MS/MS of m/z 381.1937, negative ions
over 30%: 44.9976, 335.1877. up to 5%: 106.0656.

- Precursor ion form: [M+HCOO]-
- Proposed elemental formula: C20H24N4O
- Parent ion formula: C21H25N4O3-
- Exercise: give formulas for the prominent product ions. 335.1877 C20H23N4O-
- Which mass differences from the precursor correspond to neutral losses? CH2O2 (formic acid from the adduct) to 335.1877
- Assigned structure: Cc1cccc(NC(=O)C2CCN(c3ccc(C4CC4)nn3)CC2)c1
- Instrument: Orbitrap ID-X
- Energy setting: NCE 20
